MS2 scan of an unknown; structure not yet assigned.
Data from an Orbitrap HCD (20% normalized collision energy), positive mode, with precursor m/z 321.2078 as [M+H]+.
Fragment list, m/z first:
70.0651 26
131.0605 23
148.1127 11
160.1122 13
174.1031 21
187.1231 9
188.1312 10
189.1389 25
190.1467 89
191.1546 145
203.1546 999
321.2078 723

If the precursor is [M+H]+, then M = 321.2078 - 1.0073 = 320.2005 Da.
Note: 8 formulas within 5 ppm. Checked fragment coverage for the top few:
C20H24N4 +1.3 ppm, 100%
C17H25FN4O -2.2 ppm, 100%
C10H22F2N10 +2.6 ppm, 97%
C12H28N6O2S +3.4 ppm, 2%
C19H29ClN2 -4.4 ppm, 98%
Coverage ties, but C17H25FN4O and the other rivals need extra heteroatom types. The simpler C20H24N4 is right (+1.3 ppm; RDBE 11).
Breaking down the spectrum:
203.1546 C13H19N2+, loss of C7H6N2
191.1546 C12H19N2+, loss of C8H6N2
190.1467 C12H18N2+, loss of C8H7N2
All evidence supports C20H24N4 with the connectivity Cc1ccc(N2CCN(Cc3nc4ccccc4[nH]3)CC2)cc1C.
